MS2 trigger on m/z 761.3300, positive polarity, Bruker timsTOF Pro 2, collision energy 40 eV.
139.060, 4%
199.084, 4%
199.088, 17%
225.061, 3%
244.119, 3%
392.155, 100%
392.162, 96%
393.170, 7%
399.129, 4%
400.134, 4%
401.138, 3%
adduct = [2M+Na]+
neutral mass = 369.1689
formula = C20H23N3O4
smiles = CCc1[nH]c(C(=O)Nc2ccc(N3CCCC3=O)cc2)c(C)c1C(=O)OC
